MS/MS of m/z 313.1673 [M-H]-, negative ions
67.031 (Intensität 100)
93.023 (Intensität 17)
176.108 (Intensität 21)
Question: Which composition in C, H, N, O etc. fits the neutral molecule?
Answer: C17H22N4O2
Question: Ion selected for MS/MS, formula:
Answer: C17H21N4O2-
Question: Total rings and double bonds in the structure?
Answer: 9
Question: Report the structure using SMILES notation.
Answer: O=C(NCCn1ccnc1)c1ccnc(OC2CCCCC2)c1
Question: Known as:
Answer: 2-(cyclohexyloxy)-N-[2-(1H-imidazol-1-yl)ethyl]pyridine-4-carboxamide
Question: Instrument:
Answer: Bruker timsTOF Pro 2
Question: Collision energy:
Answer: 40 eV
Question: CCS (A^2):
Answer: 189.7
